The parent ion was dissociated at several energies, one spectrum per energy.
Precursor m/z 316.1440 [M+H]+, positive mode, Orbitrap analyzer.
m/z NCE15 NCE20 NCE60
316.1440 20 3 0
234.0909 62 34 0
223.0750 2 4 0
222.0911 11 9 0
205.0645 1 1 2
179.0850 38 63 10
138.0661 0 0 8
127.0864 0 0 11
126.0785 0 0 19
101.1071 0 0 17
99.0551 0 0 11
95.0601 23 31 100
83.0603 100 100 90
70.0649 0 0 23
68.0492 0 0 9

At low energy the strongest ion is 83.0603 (C4H7N2+), but at high energy 95.0601 (C5H7N2+) outgrows it.
Major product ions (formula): 234.0909 C8H16N3O3S+, 222.0911 C7H16N3O3S+, 179.0850 C6H15N2O2S+, 127.0864 C6H11N2O+, 126.0785 C6H10N2O+, 101.1071 C5H13N2+, 99.0551 C4H7N2O+, 95.0601 C5H7N2+. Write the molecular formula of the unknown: C12H21N5O3S. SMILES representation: Cc1[nH]ncc1CNC(=O)N1CCCN(S(C)(=O)=O)CC1.
